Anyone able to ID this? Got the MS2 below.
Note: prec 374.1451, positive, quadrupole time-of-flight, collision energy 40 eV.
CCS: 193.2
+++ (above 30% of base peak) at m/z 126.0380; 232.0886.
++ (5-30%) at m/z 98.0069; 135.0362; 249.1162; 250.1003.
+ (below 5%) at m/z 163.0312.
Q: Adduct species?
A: [M+H]+
Q: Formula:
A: C18H20FN5OS
Q: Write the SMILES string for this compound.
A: CCCc1nc(C(=O)NC(CC)c2nccs2)nn1-c1ccccc1F
